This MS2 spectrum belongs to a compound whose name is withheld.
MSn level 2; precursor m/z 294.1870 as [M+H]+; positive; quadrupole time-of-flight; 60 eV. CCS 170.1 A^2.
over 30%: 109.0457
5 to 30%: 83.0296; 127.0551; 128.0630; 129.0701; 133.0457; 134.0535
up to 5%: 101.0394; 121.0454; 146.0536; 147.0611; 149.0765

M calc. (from [M+H]+): 294.1870 - 1.0073 = 293.1797 Da
Within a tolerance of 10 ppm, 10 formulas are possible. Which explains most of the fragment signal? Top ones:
C10H24FN7S -0.2 ppm, 11%
C17H24FNO2 +2.1 ppm, 97%
C20H23NO +6.0 ppm, 13%
C10H21F2N7O +7.4 ppm, 24%
C17H24FNO2 was retained as the molecular formula: +2.1 ppm, RDBE 6, best fragment agreement.
Sub-formulas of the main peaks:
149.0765 C10H10F+, loss of C7H15NO2
147.0611 C10H8F+, loss of C7H17NO2
146.0536 C10H7F+, loss of C7H18NO2
134.0535 C9H7F+, loss of C8H18NO2
133.0457 C9H6F+, loss of C8H19NO2
129.0701 C10H9+, loss of C7H16FNO2
109.0457 C7H6F+, loss of C10H19NO2; fluorobenzyl
Structural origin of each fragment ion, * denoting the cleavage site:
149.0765 *C1CC(c2ccc(F)cc2)C1
147.0611 *C1CC(c2ccc(F)cc2)C1
134.0535 *CC(C*)c1ccc(F)cc1
133.0457 *CC(C*)c1ccc(F)cc1
Taken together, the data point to 2-[3-({[3-(4-fluorophenyl)cyclobutyl]amino}methyl)oxolan-3-yl]ethan-1-ol (C17H24FNO2; OCCC1(CNC2CC(c3ccc(F)cc3)C2)CCOC1).
